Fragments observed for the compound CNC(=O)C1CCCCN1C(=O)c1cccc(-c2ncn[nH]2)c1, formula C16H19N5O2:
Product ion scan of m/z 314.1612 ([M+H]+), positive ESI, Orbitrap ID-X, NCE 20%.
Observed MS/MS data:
'172.051','46'
'255.124','100'
'283.119','34'
